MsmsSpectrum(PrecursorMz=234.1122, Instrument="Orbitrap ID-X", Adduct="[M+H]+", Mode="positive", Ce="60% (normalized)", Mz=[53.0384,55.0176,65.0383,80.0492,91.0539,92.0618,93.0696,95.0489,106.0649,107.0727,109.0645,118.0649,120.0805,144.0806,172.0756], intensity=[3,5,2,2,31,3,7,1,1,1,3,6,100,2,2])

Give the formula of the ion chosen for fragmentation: C13H16NO3+. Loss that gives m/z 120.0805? C5H6O3. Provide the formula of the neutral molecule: C13H15NO3. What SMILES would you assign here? Cc1ccccc1N1CC(C(=O)O)CCC1=O.
